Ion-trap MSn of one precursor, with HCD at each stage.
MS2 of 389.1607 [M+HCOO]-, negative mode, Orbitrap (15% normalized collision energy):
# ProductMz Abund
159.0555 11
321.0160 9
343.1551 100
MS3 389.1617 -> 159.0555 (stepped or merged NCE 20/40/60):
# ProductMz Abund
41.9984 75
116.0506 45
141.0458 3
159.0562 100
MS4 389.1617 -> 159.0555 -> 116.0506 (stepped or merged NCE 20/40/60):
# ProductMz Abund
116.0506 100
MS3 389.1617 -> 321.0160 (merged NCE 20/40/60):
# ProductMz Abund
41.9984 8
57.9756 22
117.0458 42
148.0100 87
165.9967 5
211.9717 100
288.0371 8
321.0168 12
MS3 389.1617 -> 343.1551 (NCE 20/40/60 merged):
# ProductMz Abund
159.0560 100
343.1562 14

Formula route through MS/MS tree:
C22H21N4O3- -(C13H14N2O2)-> C9H7N2O- -(CHNO)-> C8H6N-
C22H21N4O3- -(CH2O2)-> C21H19N4O-
Give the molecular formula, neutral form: C21H20N4O. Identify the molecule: N-{2-[4-(1-methyl-1H-pyrazol-5-yl)phenyl]ethyl}-1H-indole-2-carboxamide. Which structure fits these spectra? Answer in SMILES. Cn1nccc1-c1ccc(CCNC(=O)c2cc3ccccc3[nH]2)cc1.
